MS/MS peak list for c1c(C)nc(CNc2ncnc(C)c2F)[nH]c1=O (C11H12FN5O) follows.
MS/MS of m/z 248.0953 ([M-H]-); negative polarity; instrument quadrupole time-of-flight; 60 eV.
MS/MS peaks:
MZ: [82.0298,91.0298,106.0409,109.0405,118.0402,126.0467,132.0564,133.0510,143.0365,157.0526,183.0675,184.0606]
ab: [37,35,59,81,47,100,26,52,94,23,44,32]
annotation: [null,"C5H3N2-","C5H4N3-","C5H5N2O-","C6H4N3-","C5H5FN3-",null,null,null,null,null,"C9H6N5-"]
